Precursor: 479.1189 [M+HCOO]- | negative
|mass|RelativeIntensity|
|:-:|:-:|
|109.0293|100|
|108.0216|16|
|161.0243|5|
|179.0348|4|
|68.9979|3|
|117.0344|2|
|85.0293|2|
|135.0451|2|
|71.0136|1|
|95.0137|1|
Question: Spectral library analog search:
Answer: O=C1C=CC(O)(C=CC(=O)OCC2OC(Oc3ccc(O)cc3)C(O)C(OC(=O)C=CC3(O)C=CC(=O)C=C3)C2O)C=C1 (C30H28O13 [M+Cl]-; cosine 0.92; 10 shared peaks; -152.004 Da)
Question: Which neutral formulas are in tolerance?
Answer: C12H19ClF4N8O3 (+0.5 ppm), C21H22O10 (-1.4 ppm), C15H21ClF2N8OS (-2.0 ppm); 139 CHNOPSFCl formulas within 5 ppm
Question: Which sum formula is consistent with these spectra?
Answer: C21H22O10
Question: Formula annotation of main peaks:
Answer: 161.0243 C9H5O3-, 109.0293 C6H5O2-, 108.0216 C6H4O2-
Question: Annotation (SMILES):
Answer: O=C1C=CC(O)(C=CC(=O)OCC2OC(Oc3ccc(O)cc3)C(O)C(O)C2O)C=C1
Question: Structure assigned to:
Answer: Robustaside D
Question: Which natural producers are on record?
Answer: Grevillea robusta
Question: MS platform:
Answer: Orbitrap ID-X
Question: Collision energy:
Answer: NCE 60
